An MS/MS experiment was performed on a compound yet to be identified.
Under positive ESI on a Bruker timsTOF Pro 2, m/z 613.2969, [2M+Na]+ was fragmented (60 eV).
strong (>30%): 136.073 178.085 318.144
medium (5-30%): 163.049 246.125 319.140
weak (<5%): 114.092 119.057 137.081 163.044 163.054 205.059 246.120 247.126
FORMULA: C14H21N3O4
SMILES: C(C1CCCO1)N(CCC(=O)O)C(=O)c1cnn(CC)c1
NAME: 3-[1-(1-ethyl-1H-pyrazol-4-yl)-N-[(oxolan-2-yl)methyl]formamido]propanoic acid
